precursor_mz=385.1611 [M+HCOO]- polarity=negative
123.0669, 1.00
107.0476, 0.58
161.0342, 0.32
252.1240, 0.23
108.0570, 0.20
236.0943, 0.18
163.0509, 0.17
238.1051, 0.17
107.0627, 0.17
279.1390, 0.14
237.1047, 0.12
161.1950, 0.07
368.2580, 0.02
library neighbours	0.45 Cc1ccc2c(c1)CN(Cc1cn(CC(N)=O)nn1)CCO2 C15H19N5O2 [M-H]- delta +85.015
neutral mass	340.1623
formula	C15H19F3N6
fragments	252.1240 C14H14N5-; 236.0943 C13H10N5-; 161.0342 C6H4F3N2-; 123.0669 C5H7N4-; 108.0570 C5H6N3-
groups	tertiary amine; piperidine; imidazole; pyrimidine; trifluoromethyl
smiles	Cn1cc(C(F)(F)F)nc1C1CCCN(Cc2nccc(N)n2)C1
instrument	Bruker timsTOF Pro 2
collision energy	60 eV
ccs	188.8
